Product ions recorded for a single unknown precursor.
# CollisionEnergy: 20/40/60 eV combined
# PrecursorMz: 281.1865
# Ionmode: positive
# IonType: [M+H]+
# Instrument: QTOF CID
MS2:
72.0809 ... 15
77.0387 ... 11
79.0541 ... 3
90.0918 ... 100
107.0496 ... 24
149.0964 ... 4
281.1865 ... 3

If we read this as [M+H]+, the neutral should be 281.1865 - 1.0073 = 280.1792 Da.
Mass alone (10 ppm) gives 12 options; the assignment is C15H24N2O3, error +1.9 ppm, RDBE 5.
Can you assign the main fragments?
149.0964 C10H13O+, loss of C5H12N2O2
107.0496 C7H7O+, loss of C8H18N2O2
90.0918 C4H12NO+, loss of C11H13NO2
77.0387 C6H5+, loss of C9H20N2O3; phenyl
72.0809 C4H10N+, loss of C11H15NO3
Structural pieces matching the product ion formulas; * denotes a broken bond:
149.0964 *Cc1cccc(OC(C)C)c1
107.0496 *Cc1cccc(O*)c1
90.0918 *N(C)C(C)CO
77.0387 *c1cccc(*)c1
The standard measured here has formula C15H24N2O3 and structure CC(C)Oc1cccc(CNC(=O)N(C)C(C)CO)c1.
